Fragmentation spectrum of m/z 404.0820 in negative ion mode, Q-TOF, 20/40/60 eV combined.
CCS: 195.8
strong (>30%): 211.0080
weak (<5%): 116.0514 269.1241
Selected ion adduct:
[M+HCOO]-
Which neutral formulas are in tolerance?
C18H15ClFN3O2 (+0.3 ppm), C13H20F3NO3S2 (+0.4 ppm), C13H16Cl2FN7 (+2.7 ppm), C14H17NO10 (-4.0 ppm), C14H8F3N9 (-4.7 ppm); 108 CHNOPSFCl formulas within 10 ppm
Which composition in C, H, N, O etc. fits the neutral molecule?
C18H15ClFN3O2
Peak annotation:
211.0080 C9H5ClFN2O-
What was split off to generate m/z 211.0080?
C10H11NO3
What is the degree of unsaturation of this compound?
12
Substructure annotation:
amide, benzene ring, aryl fluoride, aryl chloride
Structure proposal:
CC(=O)NC(Cc1nc(-c2ccc(F)cc2Cl)no1)c1ccccc1
